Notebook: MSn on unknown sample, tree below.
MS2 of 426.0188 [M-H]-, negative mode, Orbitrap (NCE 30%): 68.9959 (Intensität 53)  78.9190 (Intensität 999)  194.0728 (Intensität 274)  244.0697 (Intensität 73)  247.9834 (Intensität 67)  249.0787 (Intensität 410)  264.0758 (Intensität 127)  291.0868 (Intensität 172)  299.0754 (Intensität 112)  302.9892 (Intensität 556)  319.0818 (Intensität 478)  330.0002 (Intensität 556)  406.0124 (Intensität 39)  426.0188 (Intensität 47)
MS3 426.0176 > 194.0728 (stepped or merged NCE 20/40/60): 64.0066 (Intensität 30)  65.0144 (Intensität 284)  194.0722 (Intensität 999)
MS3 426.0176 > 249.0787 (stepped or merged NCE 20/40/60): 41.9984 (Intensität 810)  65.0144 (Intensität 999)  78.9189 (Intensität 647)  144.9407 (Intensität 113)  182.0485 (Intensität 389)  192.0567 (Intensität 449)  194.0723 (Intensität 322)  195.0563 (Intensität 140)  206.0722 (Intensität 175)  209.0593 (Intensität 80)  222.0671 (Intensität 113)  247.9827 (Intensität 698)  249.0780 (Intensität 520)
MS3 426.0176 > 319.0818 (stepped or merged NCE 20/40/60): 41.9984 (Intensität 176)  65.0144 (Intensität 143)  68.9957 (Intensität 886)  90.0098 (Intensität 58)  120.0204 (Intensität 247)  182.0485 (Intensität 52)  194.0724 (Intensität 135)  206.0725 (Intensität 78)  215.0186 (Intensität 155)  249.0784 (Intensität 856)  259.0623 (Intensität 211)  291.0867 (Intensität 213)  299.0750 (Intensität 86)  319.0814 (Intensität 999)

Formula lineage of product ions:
C16H12BrF3N5O- -(C2H3BrF3N)-> C14H9N4O-
C16H12BrF3N5O- -(CH2BrN)-> C15H10F3N4O-
Q: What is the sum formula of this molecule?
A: C16H13BrF3N5O
Q: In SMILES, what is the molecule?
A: N#CCNC(=O)c1nn2c(c1Br)NC(c1ccccc1)CC2C(F)(F)F
